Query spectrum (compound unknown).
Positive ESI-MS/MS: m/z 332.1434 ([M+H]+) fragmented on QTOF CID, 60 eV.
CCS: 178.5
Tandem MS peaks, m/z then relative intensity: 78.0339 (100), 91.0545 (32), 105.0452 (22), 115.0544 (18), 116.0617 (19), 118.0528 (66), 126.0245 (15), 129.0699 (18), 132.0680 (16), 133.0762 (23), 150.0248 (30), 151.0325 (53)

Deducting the [M+H]+ adduct from the precursor gives 332.1434 - 1.0073 = 331.1361 Da.
With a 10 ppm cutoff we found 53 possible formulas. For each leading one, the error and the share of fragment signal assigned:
C10H21N9S2 0.0 ppm, 100%
C17H21N3O2S +2.0 ppm, 100%
C12H22ClN7S +4.6 ppm, 100%
C14H19F2N3O4 +5.3 ppm, 100%
The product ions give C17H21N3O2S and C10H21N9S2 the same support; formula: C17H21N3O2S (+2.0 ppm, RDBE 9).
Subformula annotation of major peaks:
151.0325 C7H7N2S+, loss of C10H15NO2
150.0248 C7H6N2S+, loss of C10H16NO2
118.0528 C7H6N2+, loss of C10H16NO2S
91.0545 C7H7+, loss of C10H15N3O2S; benzyl/tropylium
78.0339 C5H4N+, loss of C12H18N2O2S
For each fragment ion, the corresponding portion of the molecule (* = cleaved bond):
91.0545 *c1ccccc1C
78.0339 *c1cccnc1*
These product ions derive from Cc1ccccc1C1CCN(c2ncccc2S(N)(=O)=O)CC1, molecular formula C17H21N3O2S.
